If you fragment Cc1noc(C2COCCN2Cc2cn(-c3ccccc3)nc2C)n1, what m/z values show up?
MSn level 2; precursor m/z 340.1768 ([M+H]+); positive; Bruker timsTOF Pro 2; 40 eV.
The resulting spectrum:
mass	height	assignment
103.055	2
130.066	9
144.081	6
156.069	2	C10H8N2+
171.092	100	C11H11N2+
CCS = 177.4
